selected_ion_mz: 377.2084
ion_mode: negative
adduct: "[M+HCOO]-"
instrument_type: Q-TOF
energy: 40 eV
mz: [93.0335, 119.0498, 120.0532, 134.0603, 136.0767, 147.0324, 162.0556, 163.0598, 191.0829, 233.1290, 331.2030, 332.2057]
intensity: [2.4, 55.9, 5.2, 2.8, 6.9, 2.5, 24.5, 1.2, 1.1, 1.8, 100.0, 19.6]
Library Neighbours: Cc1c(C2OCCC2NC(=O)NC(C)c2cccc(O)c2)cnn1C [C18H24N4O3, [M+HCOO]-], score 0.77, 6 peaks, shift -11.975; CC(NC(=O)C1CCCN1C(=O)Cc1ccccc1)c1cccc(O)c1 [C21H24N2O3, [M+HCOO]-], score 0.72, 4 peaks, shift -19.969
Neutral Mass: 332.2100
Formula: C19H28N2O3
Fragments: 331.2030 C19H27N2O3-, 162.0556 C9H8NO2-, 136.0767 C8H10NO-, 119.0498 C8H7O-
Smiles: Oc1cccc(C(C)NC(=O)N2CC3(CCOCC3)C2C(C)C)c1
